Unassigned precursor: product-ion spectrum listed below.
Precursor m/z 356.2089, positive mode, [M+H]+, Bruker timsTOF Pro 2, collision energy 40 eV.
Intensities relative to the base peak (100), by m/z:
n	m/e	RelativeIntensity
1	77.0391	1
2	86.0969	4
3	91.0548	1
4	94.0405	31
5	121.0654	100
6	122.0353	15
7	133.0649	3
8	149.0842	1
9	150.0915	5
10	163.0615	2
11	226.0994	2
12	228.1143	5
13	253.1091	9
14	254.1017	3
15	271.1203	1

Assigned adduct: [M+H]+. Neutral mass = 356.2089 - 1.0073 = 355.2016 Da.
33 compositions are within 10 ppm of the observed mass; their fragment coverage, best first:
C19H25N5O2 +2.2 ppm, 100%
C16H26FN5O3 -1.0 ppm, 98%
C17H30N3O3P -2.4 ppm, 98%
C14H26ClN9 +4.7 ppm, 98%
In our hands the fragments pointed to C19H25N5O2: +2.2 ppm, RDBE 10.
Top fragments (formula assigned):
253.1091 C14H13N4O+, loss of C5H13NO
228.1143 C13H14N3O+, loss of C6H12N2O
150.0915 C9H12NO+, loss of C10H14N4O
122.0353 C5H4N3O+, loss of C14H22N2O
121.0654 C8H9O+, loss of C11H17N5O
94.0405 C4H4N3+, loss of C15H22N2O2
86.0969 C5H12N+, loss of C14H14N4O2
Putative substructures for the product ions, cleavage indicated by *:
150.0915 *NCC(*)c1ccc(OC)cc1
122.0353 *C(=O)c1nccnc1N
121.0654 *C(*)c1ccc(OC)cc1
94.0405 *c1nccnc1N
Result: 3-amino-N-[2-(4-methoxyphenyl)-2-(piperidin-1-yl)ethyl]pyrazine-2-carboxamide | C19H25N5O2 | COc1ccc(C(CNC(=O)c2nccnc2N)N2CCCCC2)cc1
